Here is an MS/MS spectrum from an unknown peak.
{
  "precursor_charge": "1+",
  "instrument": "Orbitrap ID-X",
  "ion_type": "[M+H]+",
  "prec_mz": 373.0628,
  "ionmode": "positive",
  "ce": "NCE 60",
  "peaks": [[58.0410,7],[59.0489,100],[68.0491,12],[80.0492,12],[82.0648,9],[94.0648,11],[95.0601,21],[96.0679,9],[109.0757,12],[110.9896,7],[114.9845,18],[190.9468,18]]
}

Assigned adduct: [M+H]+. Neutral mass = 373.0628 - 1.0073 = 372.0555 Da.
Tolerance 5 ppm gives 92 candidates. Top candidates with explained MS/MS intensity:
C16H12F4N2O2S -0.1 ppm, 92%
C11H18FN2O7PS -0.3 ppm, 100%
C14H9FN8O2S +0.5 ppm, 92%
C13H16N4O5S2 -1.8 ppm, 100%
Tie-break: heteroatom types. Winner C13H16N4O5S2 (-1.8 ppm, RDBE 8); runner-up C11H18FN2O7PS needs more element kinds.
Which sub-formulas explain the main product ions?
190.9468 C5H3O4S2+, loss of C8H14N4O
110.9896 C5H3OS+, loss of C8H14N4O4S
59.0489 C3H7O+, loss of C10H10N4O4S2
In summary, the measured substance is COCCn1nnc2c1CCN(S(=O)(=O)c1cc(C(=O)O)cs1)C2, of composition C13H16N4O5S2.
